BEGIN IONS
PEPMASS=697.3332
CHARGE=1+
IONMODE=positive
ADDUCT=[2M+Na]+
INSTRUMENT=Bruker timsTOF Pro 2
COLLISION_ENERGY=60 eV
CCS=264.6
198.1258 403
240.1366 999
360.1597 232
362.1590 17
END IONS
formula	C18H27NO3S
fragments	240.1366 C14H19NNaO+; 198.1258 C12H17NNa+
smiles	CC1(CNC(=O)CS(=O)(=O)C(C)(C)C)CCCc2ccccc21
